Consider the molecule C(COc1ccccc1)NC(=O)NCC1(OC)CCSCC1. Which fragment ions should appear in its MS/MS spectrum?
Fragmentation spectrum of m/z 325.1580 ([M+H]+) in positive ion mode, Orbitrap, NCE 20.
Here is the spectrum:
strong (>30%): 130.068 [C6H12NS+] 138.091 [C8H12NO+] 293.132 [C15H21N2O2S+]
medium (5-30%): 113.042 [C6H9S+] 199.090 [C9H15N2OS+]
weak (<5%): 44.050 [C2H6N+] 156.048 [C7H10NOS+] 162.095 [C7H16NOS+] 325.157 [C16H25N2O3S+]
